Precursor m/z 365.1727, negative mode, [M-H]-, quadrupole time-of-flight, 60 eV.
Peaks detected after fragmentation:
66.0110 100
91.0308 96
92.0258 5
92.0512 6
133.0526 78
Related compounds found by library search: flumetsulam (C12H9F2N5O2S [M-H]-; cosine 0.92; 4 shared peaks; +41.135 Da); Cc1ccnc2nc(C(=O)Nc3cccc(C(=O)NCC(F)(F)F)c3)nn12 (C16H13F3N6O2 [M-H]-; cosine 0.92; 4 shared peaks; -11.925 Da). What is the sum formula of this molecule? C19H22N6O2. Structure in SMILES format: c1ccc(CNC(=O)c2nc3nccc(C)n3n2)cc1NC(=O)C(C)CC.
